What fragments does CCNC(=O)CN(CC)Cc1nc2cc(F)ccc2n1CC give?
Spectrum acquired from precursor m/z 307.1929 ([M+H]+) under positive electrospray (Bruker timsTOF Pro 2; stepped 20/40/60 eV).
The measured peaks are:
177.0831 <100%>
234.1406 <58%>
143.1184 <39%>
307.1933 <35%>
262.1355 <21%>
149.0518 <13%>
136.0546 <7%>
109.0456 <4%>
